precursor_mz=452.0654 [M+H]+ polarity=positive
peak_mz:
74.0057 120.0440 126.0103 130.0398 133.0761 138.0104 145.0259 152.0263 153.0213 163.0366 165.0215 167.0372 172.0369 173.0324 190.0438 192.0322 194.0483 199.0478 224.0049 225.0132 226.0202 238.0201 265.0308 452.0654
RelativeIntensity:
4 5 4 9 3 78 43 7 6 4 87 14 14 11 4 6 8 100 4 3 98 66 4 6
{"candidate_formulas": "C10H16F6N3O8P (+0.5 ppm), C14H24Cl2FN3O4S2 (+2.6 ppm), C18H13ClF3N7S (-2.8 ppm), C11H20F2N5O6PS2 (+4.6 ppm), C23H12F3N3O2S (-4.7 ppm); 177 CHNOPSFCl formulas within 5 ppm", "formula": "C18H13ClF3N7S", "smiles": "Cn1c(SCc2nnnn2-c2ccc(C(F)(F)F)cc2)nnc1-c1ccccc1Cl", "instrument": "Orbitrap ID-X", "collision_energy": "stepped or merged NCE 20/30/60"}
